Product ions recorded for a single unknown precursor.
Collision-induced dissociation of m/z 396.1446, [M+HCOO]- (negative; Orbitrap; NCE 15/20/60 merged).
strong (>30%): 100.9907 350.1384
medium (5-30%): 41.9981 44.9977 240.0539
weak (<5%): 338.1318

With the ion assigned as [M+HCOO]-, the free molecule has mass 396.1446 - 44.9982 = 351.1464.
Accurate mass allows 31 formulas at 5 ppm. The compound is C16H22ClN5O2 (+0.6 ppm, 8 rings plus double bonds).
Interpretation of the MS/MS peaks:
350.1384 C16H21ClN5O2-, loss of formic acid from the adduct (CH2O2)
240.0539 C10H11ClN3O2-, loss of C7H12N2O2
100.9907 C3H2ClN2-, loss of C14H21N3O4
41.9981 CNO-, loss of C16H23ClN4O3; cyanate
Fragmentation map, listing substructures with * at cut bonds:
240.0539 *C(=O)NC1CC(Cn2cc(Cl)cn2)CC1O
100.9907 *n1cc(Cl)cn1
Assigned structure c1c(Cl)cnn1CC1CC(O)C(NC(=O)Cc2cc(C)nn2C)C1; molecular formula C16H22ClN5O2.
Closely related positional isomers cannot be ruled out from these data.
